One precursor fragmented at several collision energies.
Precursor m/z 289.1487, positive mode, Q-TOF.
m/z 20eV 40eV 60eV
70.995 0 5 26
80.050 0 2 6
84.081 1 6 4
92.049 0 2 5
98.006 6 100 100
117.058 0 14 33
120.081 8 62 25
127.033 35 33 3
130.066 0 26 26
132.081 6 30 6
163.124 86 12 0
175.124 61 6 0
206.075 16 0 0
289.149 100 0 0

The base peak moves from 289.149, C15H21N4S+, at the lowest energy to 98.006, C4H4NS+, at the highest.
adduct	[M+H]+
fragments	175.124 C11H15N2+, 163.124 C10H15N2+, 132.081 C9H10N+, 130.066 C9H8N+, 127.033 C5H7N2S+, 120.081 C8H10N+, 117.058 C8H7N+, 98.006 C4H4NS+
formula	C15H20N4S
name	{[(2R,3S)-1-methyl-2-(pyridin-3-yl)pyrrolidin-3-yl]methyl}[(1,3-thiazol-4-yl)methyl]amine
smiles	CN1CCC(CNCc2cscn2)C1c1cccnc1
